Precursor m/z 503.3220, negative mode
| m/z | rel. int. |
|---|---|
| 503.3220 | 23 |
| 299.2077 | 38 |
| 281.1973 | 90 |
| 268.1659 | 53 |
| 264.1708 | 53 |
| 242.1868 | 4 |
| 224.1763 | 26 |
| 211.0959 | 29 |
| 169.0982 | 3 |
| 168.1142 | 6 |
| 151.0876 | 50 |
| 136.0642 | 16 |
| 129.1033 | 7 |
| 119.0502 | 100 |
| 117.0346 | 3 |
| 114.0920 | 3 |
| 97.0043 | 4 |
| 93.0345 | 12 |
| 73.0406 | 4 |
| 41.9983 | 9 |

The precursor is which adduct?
[M-H]-
Which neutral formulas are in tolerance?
C28H45FN4OS (-1.1 ppm), C22H48Cl2F2N6 (+1.4 ppm), C24H48ClF3N2O3 (-2.5 ppm), C27H44N4O5 (-3.8 ppm), C18H46F2N10S2 (-4.7 ppm); 49 CHNOPSFCl formulas within 5 ppm
Elemental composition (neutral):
C27H44N4O5
Write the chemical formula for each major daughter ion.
281.1973 C14H25N4O2-; 264.1708 C14H22N3O2-; 119.0502 C8H7O-
Molecule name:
dihexa
Q: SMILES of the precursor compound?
CCCCCC(=O)NC(Cc1ccc(O)cc1)C(=O)NC(C(=O)NCCCCCC(N)=O)C(C)CC
MS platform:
Orbitrap ID-X, MSn scans merged into one pseudo-MS2
Energy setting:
stepped or merged NCE 20/40/45/60
